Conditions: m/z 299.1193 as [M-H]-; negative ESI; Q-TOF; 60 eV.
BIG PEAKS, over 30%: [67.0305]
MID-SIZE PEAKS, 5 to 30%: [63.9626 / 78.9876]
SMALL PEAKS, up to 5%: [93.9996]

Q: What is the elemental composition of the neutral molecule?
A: C12H20N4O3S
Q: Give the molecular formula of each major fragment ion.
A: 78.9876 CH3O2S-; 67.0305 C3H3N2-; 63.9626 O2S-
Q: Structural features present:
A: amide, sulfonamide, pyrrolidine, pyrazole
Q: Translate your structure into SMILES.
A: CC(Cn1cccn1)NC(=O)C1CCCN1S(C)(=O)=O
